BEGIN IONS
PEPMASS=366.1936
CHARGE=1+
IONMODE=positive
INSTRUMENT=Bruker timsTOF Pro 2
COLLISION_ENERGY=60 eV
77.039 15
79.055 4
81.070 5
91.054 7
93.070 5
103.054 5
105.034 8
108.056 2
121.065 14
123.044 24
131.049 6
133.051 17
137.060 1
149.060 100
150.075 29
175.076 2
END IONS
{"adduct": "[M+H]+", "formula": "C20H23N5O2", "smiles": "Cn1ncc2c(NCC3(c4ccc5c(c4)OCCO5)CCCC3)ncnc21", "name": "N-{[1-(2,3-dihydro-1,4-benzodioxin-6-yl)cyclopentyl]methyl}-1-methyl-1H-pyrazolo[3,4-d]pyrimidin-4-amine"}
